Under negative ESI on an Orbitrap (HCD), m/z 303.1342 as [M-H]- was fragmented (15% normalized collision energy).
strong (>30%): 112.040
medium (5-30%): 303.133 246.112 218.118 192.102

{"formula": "C16H20N2O4", "fragments": "246.112 C14H16NO3-; 218.118 C13H16NO2-; 192.102 C11H14NO2-; 112.040 C5H6NO2-", "groups": "lactone, urea, benzene ring, morpholine, pyrrolidine", "smiles": "c1cc(OCCCC)ccc1NC(=O)N1CC2CC1C(=O)O2"}
